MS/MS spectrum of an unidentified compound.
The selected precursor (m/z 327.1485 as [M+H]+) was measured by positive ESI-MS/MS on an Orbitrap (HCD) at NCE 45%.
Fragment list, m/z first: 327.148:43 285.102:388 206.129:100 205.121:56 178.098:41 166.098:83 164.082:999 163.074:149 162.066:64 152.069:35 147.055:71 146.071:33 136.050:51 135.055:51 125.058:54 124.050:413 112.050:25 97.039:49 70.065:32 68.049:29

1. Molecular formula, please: C14H22N4O3S
2. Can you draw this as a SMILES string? CCCOc1nccnc1N1CCC(NS(=O)(=O)C2CC2)C1
3. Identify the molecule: N-[1-(3-PROPOXYPYRAZIN-2-YL)PYRROLIDIN-3-YL]CYCLOPROPANESULFONAMIDE
